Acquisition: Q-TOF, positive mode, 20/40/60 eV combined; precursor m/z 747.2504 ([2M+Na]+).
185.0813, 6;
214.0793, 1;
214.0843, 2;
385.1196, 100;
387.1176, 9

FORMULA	C18H22N2O4S
PRECURSOR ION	C36H44N4NaO8S2+
SMILES	COc1ccc(CCNC(C)=O)cc1S(=O)(=O)N(C)c1ccccc1
